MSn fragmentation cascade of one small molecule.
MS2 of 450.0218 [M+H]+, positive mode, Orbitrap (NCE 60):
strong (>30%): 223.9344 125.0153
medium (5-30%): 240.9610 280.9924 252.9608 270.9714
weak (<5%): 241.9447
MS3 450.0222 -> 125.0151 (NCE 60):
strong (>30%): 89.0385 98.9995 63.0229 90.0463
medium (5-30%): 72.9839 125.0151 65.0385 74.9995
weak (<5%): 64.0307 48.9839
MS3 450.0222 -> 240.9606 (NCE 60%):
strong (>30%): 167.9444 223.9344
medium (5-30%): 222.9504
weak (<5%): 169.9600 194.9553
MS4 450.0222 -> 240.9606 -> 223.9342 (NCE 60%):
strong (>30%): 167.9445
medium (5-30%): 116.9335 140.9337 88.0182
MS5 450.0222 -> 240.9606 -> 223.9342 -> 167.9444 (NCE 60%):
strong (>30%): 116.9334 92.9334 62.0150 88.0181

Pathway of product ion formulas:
C19H18BrClN3O3+ -(C12H12BrN3O3)-> C7H6Cl+
C19H18BrClN3O3+ -(C11H12ClNO)-> C8H6BrN2O2+ -(H3N)-> C8H3BrNO2+ -(C2O2)-> C6H3BrN+
formula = C19H17BrClN3O3
smiles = O=C(CCCn1c(=O)[nH]c2ccc(Br)cc2c1=O)NCc1cccc(Cl)c1
